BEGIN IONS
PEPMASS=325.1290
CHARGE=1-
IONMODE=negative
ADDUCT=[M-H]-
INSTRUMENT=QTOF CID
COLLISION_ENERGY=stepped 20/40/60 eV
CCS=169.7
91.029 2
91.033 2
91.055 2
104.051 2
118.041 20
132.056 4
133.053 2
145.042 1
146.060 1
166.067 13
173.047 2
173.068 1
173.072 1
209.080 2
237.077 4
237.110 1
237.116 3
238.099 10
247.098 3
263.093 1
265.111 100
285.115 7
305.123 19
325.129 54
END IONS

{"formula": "C15H17F3N4O", "name": "N-({[1,2,4]triazolo[4,3-a]pyridin-3-yl}methyl)-2-(trifluoromethyl)cyclohexane-1-carboxamide", "smiles": "O=C(NCc1nnc2ccccn12)C1CCCCC1C(F)(F)F"}
